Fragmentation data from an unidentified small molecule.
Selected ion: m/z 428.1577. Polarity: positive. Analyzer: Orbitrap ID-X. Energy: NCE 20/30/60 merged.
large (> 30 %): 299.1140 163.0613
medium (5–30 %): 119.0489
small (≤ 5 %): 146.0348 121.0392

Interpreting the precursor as [M+H]+ gives M = 428.1577 - 1.0073, i.e. 427.1504 Da.
Candidates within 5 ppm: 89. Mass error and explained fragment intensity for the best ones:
C13H18F5N9O2 +0.1 ppm, 100%
C21H17N9O2 -0.2 ppm, 100%
C20H21N5O6 +2.9 ppm, 100%
Although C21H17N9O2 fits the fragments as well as C20H21N5O6 does, the formula is C20H21N5O6 (+2.9 ppm, RDBE 13).
Fragment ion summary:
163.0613 C7H7N4O+, loss of C13H15NO5
119.0489 C8H7O+, loss of C12H15N5O5
Which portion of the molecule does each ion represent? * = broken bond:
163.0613 *CC1=CN=C2NC(N)=NC(=O)C12
119.0489 *Cc1ccc(C(*)=O)cc1
On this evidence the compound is Pemetrexed (disodium hemipenta (C20H21N5O6), SMILES NC1=NC(=O)C2C(CCc3ccc(C(=O)NC(CCC(=O)O)C(=O)O)cc3)=CN=C2N1.
